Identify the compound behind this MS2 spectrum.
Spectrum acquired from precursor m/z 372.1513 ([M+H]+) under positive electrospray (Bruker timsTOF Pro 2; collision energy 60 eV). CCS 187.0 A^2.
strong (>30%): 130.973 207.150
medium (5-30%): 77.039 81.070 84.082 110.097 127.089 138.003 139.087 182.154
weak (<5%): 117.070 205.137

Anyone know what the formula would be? C17H26ClN3O2S
Identify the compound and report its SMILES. O=C(NCc1ccc(Cl)s1)NC1CCN(C2CCCCC2O)CC1
Which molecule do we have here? 3-[(5-chlorothiophen-2-yl)methyl]-1-[1-(2-hydroxycyclohexyl)piperidin-4-yl]urea
